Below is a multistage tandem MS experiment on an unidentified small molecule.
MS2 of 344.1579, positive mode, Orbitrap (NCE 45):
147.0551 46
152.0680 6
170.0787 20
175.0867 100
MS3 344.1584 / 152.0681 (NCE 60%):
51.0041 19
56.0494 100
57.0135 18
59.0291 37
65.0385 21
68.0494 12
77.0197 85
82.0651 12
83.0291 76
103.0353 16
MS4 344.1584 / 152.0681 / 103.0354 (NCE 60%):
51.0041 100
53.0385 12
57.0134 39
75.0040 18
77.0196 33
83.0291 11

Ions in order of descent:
C16H21F3N3O2+, minus C10H12N2O2 gives C6H9F3N+, minus CH4FN gives C5H5F2+
Adduct	[M+H]+
Formula	C16H20F3N3O2
Smiles	O=C(Nc1ccc(C2CCC2)cn1)N1CCC(O)(C(F)(F)F)CC1
